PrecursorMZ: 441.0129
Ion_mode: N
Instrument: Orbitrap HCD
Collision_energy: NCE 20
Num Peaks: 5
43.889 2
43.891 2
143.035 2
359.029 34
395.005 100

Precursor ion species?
[M+HCOO]-
exact_mass_neutral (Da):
396.0146
Chemical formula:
C12H19Cl3O8
Give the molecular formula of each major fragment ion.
395.005 C12H18Cl3O8-; 359.029 C12H17Cl2O8-
What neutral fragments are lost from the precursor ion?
CH2O2 (formic acid from the adduct) to 395.005
To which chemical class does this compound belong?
Carbohydrates and carbohydrate conjugates
Functional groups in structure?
alcohol
Annotation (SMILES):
OCC1OC(OC2(CCl)OC(CCl)C(O)C2O)C(O)C(O)C1Cl
Compound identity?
Trichlorogalactosucrose
